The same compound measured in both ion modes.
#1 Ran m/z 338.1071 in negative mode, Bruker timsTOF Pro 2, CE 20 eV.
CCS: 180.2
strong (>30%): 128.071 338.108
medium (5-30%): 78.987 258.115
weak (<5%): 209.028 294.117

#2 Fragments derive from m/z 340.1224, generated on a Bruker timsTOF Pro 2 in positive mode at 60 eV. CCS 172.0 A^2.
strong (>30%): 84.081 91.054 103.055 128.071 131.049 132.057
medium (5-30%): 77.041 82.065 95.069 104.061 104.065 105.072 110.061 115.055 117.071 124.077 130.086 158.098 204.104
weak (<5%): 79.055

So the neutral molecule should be 339.1144 from 338.1071 as [M-H]-; 339.1151 from 340.1224 as [M+H]+.
Formula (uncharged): C16H21NO5S. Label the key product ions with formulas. from the [M-H]- precursor, 258.115 C15H16NO3-, 128.071 C6H10NO2-, 78.987 CH3O2S-. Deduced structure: CS(=O)(=O)C(Cc1ccccc1)C(=O)N1CCC(C(=O)O)CC1.
